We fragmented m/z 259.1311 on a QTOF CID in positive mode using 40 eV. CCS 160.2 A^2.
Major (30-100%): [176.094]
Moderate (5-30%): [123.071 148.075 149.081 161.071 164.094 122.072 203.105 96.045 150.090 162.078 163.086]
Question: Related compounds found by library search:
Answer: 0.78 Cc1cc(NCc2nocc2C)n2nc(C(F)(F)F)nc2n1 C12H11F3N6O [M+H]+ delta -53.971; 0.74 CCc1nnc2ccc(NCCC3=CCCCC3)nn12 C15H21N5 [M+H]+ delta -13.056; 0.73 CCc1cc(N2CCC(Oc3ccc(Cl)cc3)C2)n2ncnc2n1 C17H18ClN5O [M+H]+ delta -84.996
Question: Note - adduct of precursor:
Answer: [M+H]+
Question: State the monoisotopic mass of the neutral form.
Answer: 258.1229
Question: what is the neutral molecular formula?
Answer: C12H14N6O
Question: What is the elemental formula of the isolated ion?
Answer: C12H15N6O+
Question: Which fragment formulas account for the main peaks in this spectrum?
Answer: 176.094 C8H10N5+; 162.078 C7H8N5+; 96.045 C5H6NO+
Question: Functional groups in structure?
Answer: pyrimidine
Question: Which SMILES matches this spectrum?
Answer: CCc1cc(NCc2nocc2C)n2ncnc2n1
